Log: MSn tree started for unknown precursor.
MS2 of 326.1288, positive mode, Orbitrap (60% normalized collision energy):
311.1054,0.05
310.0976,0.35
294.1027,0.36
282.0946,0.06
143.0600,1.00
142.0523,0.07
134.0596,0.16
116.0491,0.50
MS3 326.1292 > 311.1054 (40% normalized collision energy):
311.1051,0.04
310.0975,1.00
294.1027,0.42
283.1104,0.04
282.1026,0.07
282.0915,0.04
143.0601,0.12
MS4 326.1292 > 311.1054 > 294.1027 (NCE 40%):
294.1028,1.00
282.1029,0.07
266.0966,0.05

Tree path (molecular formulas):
C21H16N3O+ -(CH3)-> C20H13N3O+ -(HO)-> C20H12N3+
adduct: [M+H]+
formula: C21H15N3O
smiles: COc1ccc2ccccc2c1-c1nnc2ccc3ccccc3n12
